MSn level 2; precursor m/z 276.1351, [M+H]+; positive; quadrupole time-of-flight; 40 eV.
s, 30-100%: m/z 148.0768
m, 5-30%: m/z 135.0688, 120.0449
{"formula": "C14H17N3O3", "fragments": "148.0768 C9H10NO+, 135.0688 C8H9NO+, 120.0449 C7H6NO+", "smiles": "C=CCNC(=O)NC(=O)CN1CCOc2ccccc21"}
